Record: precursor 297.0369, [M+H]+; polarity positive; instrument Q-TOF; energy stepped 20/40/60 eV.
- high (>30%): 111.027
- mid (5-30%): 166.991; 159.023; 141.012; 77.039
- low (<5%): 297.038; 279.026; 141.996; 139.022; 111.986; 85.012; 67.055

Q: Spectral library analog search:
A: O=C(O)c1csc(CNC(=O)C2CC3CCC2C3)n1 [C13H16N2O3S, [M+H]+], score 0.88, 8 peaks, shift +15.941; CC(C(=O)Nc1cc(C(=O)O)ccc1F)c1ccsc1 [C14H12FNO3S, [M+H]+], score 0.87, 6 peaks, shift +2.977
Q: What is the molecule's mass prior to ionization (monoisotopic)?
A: 296.0289
Q: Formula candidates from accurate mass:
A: C12H12N2O3S2 (+2.3 ppm), C8H11F2N4O2PS (-4.1 ppm), C10H14FO5PS (+4.3 ppm); 73 CHNOPSFCl formulas within 10 ppm
Q: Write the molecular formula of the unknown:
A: C12H12N2O3S2
Q: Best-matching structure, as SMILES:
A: CC(C(=O)NCc1nc(C(=O)O)cs1)c1cccs1
